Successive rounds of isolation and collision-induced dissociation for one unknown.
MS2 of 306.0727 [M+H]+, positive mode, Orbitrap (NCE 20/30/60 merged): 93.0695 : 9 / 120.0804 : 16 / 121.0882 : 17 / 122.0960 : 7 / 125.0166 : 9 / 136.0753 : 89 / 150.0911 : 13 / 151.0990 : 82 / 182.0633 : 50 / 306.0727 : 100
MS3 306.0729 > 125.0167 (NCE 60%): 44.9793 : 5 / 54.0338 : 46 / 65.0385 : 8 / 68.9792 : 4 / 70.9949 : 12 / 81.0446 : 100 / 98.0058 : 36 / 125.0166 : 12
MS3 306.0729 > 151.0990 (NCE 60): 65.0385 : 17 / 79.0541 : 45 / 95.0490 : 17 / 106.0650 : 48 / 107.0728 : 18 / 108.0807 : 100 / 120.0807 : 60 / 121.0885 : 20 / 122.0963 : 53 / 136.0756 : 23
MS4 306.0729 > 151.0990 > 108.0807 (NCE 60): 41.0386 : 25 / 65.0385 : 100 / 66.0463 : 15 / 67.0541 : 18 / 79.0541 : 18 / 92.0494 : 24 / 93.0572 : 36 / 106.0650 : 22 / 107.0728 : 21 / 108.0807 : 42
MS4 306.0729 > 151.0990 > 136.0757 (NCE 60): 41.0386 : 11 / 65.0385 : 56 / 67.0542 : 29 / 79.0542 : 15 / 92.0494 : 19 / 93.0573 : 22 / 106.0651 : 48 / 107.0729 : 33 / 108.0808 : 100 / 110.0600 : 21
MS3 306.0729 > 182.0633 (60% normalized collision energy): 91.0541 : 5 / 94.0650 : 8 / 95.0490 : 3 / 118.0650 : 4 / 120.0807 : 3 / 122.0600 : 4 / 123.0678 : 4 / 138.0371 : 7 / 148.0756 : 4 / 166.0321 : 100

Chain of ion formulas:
C14H16N3OS2+ -(C9H11NOS)-> C5H5N2S+
C14H16N3OS2+ -(C5H3N2S2)-> C9H13NO+ -(C2H3O)-> C7H10N+
C14H16N3OS2+ -(C5H3N2S2)-> C9H13NO+ -(CH3)-> C8H10NO+
C14H16N3OS2+ -(C5H4N2S)-> C9H12NOS+
Molecular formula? C14H15N3OS2
Structure, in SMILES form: COc1c(C)cnc(CSc2nc3sccc3[nH]2)c1C
